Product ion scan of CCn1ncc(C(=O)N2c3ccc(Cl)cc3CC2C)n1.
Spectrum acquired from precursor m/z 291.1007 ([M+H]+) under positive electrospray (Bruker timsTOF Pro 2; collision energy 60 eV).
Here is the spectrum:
Tall [30-100%]	96.0200 [C3H2N3O+]
Medium [5-30%]	124.0512 [C5H6N3O+],69.0092,117.0578 [C8H7N+]
Short [0-5%]	152.0266 [C8H7ClN+],130.0657 [C9H8N+]
